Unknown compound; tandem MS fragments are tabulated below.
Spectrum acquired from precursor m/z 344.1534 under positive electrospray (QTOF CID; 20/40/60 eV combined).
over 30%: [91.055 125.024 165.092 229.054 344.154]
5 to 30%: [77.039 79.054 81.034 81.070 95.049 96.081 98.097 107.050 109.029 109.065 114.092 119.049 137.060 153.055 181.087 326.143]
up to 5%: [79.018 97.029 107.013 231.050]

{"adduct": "[M+H]+", "precursor_ion": "C16H26NO5S+", "formula": "C16H25NO5S", "rdbe": "5", "smiles": "CCOc1ccc(S(=O)(=O)N2CC(C)C(CO)C2)cc1OCC"}
